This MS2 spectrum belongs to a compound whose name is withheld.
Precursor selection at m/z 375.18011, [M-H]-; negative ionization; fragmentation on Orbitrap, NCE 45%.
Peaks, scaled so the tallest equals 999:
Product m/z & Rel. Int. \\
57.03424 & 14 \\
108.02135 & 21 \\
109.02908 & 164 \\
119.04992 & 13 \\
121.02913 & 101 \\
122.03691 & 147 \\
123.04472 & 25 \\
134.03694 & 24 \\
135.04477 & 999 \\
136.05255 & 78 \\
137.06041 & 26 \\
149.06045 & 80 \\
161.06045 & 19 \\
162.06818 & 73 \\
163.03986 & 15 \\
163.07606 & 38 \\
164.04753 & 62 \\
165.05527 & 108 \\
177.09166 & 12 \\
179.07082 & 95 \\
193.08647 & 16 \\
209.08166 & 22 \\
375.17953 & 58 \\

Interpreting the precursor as [M-H]- gives M = 375.18011 + 1.0073, i.e. 376.1874 Da.
Formula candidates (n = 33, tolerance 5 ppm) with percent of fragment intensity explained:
C15H29N4O5P -0.5 ppm, 100%
C14H25FN6O5 +0.9 ppm, 100%
C21H28O6 -3.2 ppm, 100%
C19H27F3O4 +3.3 ppm, 100%
C17H24N6O4 +3.9 ppm, 100%
Tied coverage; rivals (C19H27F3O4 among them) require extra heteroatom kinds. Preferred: C21H28O6, -3.2 ppm, RDBE 8.
Fragment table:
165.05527 C9H9O3-, loss of C12H18O3
135.04477 C8H7O2-, loss of C13H20O4
122.03691 C7H6O2-, loss of C14H21O4
121.02913 C7H5O2-, loss of C14H22O4
109.02908 C6H5O2-, loss of C15H22O4
Thus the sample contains 1,7-bis(4-hydroxy-3-methoxyphenyl)heptane-3,5-diol (C21H28O6), drawn as c1c(CCC(O)CC(O)CCc2ccc(O)c(OC)c2)ccc(O)c1OC.
Isomers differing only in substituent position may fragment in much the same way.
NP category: Shikimates and Phenylpropanoids / Diarylheptanoids
Literature-reported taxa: Zingiber officinale, Zingiber ottensii, Dioscorea oppositifolia and 1 more
